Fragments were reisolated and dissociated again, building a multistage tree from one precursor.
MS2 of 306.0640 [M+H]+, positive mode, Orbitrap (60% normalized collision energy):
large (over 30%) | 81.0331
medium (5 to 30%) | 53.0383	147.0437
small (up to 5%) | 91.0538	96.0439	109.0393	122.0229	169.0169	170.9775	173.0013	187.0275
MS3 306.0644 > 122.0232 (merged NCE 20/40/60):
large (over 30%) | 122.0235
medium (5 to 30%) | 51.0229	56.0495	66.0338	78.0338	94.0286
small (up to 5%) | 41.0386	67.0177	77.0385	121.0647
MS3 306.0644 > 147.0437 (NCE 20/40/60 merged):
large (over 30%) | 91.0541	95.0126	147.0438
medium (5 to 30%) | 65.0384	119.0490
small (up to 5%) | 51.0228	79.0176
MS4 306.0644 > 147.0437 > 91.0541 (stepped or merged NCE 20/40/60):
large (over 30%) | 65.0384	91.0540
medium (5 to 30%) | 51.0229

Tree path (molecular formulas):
C14H13ClN3O3+ -(C8H9ClN2O)-> C6H4NO2+
Which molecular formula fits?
C14H12ClN3O3
Structure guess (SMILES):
O=C(NCc1ccco1)c1ccc(Cn2cc(Cl)cn2)o1
